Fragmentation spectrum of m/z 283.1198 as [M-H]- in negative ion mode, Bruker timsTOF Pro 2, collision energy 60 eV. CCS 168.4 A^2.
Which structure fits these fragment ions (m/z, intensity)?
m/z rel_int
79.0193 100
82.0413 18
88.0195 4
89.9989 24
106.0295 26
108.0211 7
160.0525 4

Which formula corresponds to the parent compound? C15H16N4O2. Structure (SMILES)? Cc1oc(C#N)cc1C(=O)Nc1ccnn1C(C)C1CC1.
